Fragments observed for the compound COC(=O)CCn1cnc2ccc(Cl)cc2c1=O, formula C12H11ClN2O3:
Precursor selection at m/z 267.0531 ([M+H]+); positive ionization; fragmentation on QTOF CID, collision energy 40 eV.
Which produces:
| m/z | rel. int. | ion |
|---|---|---|
| 195.032 | 7 | C9H8ClN2O+ |
| 181.017 | 100 | C8H6ClN2O+ |
| 164.999 | 3 |  |
| 163.991 | 16 | C8H3ClNO+ |
| 163.006 | 5 | C8H4ClN2+ |
| 154.006 | 11 |  |
| 138.011 | 13 |  |
| 135.996 | 2 |  |
| 126.010 | 9 |  |
| 111.000 | 4 |  |
| 87.044 | 11 | C4H7O2+ |
CCS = 156.1
